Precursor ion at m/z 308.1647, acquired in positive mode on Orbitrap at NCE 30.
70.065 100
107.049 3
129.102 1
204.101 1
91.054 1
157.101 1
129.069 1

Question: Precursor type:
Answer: [M+H-H2O]+
Question: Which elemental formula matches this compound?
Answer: C20H23NO3
Question: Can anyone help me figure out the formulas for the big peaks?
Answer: 70.065 C4H8N+
Question: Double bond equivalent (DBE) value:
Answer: 10
Question: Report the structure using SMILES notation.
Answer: O=C(Cc1ccc(O)cc1)N1CCCC1CC(O)c1ccccc1
